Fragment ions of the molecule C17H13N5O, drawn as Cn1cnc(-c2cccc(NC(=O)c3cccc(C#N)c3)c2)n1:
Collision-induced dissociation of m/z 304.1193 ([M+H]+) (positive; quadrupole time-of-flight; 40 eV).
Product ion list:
high at m/z 130.030 102.035.
mid at m/z 304.120 286.109 176.082 174.090 158.072.
low at m/z 173.083 147.080 123.081 120.045 95.086.
CCS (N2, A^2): 184.8
